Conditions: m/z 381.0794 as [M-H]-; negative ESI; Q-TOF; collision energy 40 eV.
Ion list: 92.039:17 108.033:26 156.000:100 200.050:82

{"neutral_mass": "382.0866", "formula": "C16H19ClN4O3S", "fragments": "200.050 C7H10N3O2S-; 92.039 C5H4N2-", "smiles": "CC(NC(=O)Nc1ccc(S(=O)(=O)N(C)C)cn1)c1cccc(Cl)c1"}
